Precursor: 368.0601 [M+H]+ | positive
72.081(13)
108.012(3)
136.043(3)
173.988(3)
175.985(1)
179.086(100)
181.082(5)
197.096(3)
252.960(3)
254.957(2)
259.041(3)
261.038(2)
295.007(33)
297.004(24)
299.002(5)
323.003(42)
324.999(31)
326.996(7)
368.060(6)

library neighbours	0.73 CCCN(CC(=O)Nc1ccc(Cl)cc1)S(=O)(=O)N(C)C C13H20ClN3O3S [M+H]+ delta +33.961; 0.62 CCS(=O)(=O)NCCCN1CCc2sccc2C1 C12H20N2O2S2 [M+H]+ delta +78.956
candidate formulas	C13H19Cl2N3O3S (+1.1 ppm), C16H9N5O6 (-6.7 ppm), C15H7ClFN9 (+8.5 ppm); 141 CHNOPSFCl formulas within 10 ppm
formula	C13H19Cl2N3O3S
precursor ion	C13H20Cl2N3O3S+
fragments	323.003 C11H13Cl2N2O3S+, 295.007 C10H13Cl2N2O2S+, 179.086 C6H15N2O2S+
smiles	N(C)(C)S(=O)(=O)N(CCC)CC(=O)Nc1cc(Cl)ccc1Cl
instrument	Bruker timsTOF Pro 2
collision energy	20 eV
ccs	182.0
